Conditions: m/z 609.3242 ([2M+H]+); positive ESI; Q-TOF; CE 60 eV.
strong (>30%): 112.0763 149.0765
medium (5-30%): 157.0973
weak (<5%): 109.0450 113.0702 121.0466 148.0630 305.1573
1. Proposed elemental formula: C17H21FN2O2
2. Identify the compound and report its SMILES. CN1C(=O)CCCC1C(=O)NC1CCCc2cc(F)ccc21
